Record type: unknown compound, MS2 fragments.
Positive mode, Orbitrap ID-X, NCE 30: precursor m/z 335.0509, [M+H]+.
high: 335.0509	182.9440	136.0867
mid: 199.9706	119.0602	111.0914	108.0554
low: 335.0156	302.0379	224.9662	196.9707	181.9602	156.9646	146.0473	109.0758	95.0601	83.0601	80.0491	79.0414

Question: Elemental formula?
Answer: C14H15BrN4O
Question: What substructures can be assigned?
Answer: amide; benzene ring; pyrazole; aryl bromide
Question: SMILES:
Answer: CCn1ncc(C=NNC(=O)c2cccc(Br)c2)c1C
